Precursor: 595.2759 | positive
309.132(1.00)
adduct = [2M+Na]+
formula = C15H18N4O2
instrument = Bruker timsTOF Pro 2
collision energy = 20 eV
ccs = 251.3
